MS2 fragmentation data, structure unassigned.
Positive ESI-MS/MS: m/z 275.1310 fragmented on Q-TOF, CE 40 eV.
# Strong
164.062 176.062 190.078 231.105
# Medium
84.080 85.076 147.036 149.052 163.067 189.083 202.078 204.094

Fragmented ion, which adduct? [M+H]+
Write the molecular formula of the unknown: C14H15FN4O
Substructures: lactam, aniline nitrogen, benzene ring, pyrimidine, aryl fluoride
Known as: 4-(6-fluoroquinazolin-4-yl)-3-methyl-1,4-diazepan-2-one
Which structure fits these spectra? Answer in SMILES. CC1C(=O)NCCCN1c1ncnc2ccc(F)cc12
